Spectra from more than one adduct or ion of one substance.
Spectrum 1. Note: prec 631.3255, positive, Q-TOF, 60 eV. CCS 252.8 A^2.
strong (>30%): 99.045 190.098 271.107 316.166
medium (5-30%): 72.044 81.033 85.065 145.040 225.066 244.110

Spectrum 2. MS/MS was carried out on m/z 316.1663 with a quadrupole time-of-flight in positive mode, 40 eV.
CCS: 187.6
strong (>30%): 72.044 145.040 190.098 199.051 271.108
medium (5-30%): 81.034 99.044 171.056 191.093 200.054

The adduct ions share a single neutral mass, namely 315.1591 from 631.3255 as [2M+H]+; 315.1590 from 316.1663 as [M+H]+.
formula	C17H21N3O3
fragments	from the [M+H]+ precursor, 271.108 C15H15N2O3+; 199.051 C11H7N2O2+; 190.098 C10H12N3O+; 145.040 C8H5N2O+; 72.044 C3H6NO+
smiles	CCOC1CC(c2nc(-c3cccc(C(=O)N(C)C)c3)no2)C1
